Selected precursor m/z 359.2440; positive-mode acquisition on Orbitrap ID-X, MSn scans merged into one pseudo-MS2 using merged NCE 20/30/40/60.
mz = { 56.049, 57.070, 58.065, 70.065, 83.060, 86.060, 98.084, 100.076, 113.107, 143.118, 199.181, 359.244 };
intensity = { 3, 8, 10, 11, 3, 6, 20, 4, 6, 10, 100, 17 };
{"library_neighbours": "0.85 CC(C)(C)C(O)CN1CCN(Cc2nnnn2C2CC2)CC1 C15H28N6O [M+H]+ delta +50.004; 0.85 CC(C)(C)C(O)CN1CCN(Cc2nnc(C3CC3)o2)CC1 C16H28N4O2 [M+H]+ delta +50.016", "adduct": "[M+H]+", "formula": "C20H30N4O2", "fragments": "199.181 C11H23N2O+, 98.084 C5H10N2+, 70.065 C4H8N+", "diagnostic_ions": "57.070 = butyl cation", "smiles": "OC(CN1CCN(Cc2nc(-c3ccc(C)cc3)no2)CC1)C(C)(C)C"}
